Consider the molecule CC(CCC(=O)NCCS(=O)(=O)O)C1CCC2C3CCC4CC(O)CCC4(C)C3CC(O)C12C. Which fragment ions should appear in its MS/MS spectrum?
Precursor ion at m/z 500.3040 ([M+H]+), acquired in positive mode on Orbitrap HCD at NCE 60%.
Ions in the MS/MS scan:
MAJOR (above 30% of base peak)	107.0852 126.0217
MODERATE (5-30%)	81.0696 93.0696 95.0852 105.0697 109.1009 119.0853 121.1010 133.1011 135.1167 159.1167
